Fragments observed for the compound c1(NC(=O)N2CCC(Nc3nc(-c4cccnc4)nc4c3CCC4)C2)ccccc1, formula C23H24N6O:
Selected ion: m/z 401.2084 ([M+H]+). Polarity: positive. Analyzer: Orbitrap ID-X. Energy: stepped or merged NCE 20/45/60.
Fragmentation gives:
94.0651:3
150.1026:2
163.1117:7
176.0820:30
180.1383:3
196.0870:14
213.1136:3
225.1136:4
237.1136:4
254.1400:4
265.1449:25
282.1715:19
308.1505:100
401.2077:47
